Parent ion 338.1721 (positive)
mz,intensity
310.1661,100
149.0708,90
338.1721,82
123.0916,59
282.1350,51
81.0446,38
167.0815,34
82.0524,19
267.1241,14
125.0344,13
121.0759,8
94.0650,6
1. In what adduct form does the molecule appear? [M+H]+
2. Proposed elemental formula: C17H19N7O
3. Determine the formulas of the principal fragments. 149.0708 C8H9N2O+, 123.0916 C7H11N2+, 121.0759 C7H9N2+, 82.0524 C4H6N2+, 81.0446 C4H5N2+
4. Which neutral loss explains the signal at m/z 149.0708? C9H11N5
5. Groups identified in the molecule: amide, benzene ring, imidazole
6. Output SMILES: CCn1nnnc1-c1cccc(NC(=O)c2cnc3n2CCCC3)c1
7. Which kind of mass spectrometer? Orbitrap ID-X, MSn scans merged into one pseudo-MS2
8. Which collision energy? stepped or merged NCE 15/20/30/40/60
